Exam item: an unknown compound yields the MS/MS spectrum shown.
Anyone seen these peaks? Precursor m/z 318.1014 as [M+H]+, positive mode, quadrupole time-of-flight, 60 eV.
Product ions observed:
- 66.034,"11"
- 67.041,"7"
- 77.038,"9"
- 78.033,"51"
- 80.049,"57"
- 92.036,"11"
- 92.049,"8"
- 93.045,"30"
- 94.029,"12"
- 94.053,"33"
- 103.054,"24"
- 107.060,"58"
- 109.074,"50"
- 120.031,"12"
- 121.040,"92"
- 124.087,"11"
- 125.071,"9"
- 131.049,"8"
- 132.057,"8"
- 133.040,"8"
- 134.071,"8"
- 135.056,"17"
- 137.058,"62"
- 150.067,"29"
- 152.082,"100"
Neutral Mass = 317.0931
Fragments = 152.082 C7H10N3O+, 150.067 C7H8N3O+, 121.040 C6H5N2O+, 107.060 C6H7N2+, 94.053 C5H6N2+, 93.045 C5H5N2+, 80.049 C5H6N+, 78.033 C5H4N+
Formula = C16H16ClN3O2
Rdbe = 10
Groups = amide; benzene ring; pyridine; aryl chloride
Smiles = CNc1cc(C(=O)NC2CCOc3c(Cl)cccc32)ccn1
Name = N-(8-chloro-3,4-dihydro-2H-1-benzopyran-4-yl)-2-(methylamino)pyridine-4-carboxamide
